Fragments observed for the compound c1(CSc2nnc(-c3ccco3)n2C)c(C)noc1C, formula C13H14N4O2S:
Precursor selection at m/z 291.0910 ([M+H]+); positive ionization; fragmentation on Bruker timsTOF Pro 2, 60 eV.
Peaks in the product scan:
- Abundant: 68.049 [C4H6N+] 74.006 81.045 94.029 [C5H4NO+] 108.045 [C6H6NO+] 182.039 [C7H8N3OS+]
- Less abundant: 81.033 [C5H5O+] 82.029 [C4H4NO+] 82.041 [C3H4N3+] 93.021 95.061 96.068
CCS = 163.5
